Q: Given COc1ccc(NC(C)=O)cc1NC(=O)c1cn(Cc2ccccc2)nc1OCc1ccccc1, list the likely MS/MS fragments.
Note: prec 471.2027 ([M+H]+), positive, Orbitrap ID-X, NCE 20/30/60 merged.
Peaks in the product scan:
91.0539,100 [C7H7+] 123.0186,21 181.1008,5 201.0658,42 [C11H9N2O2+] 265.1334,8 [C17H17N2O+] 291.1130,10 [C18H15N2O2+] 309.1233,18 471.2010,4 [C27H27N4O4+]
